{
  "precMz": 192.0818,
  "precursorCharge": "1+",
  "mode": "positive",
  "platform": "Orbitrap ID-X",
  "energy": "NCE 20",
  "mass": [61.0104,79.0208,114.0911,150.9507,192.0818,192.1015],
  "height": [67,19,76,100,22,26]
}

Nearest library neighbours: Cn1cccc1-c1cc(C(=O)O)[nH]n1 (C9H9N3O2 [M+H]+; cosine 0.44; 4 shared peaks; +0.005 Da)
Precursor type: [M+H-H2O]+
Formula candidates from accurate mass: C11H12FNO2 (-0.6 ppm), C6H13ClFN5 (+3.5 ppm), C14H11NO (+4.9 ppm)
Molecular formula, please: C11H12FNO2
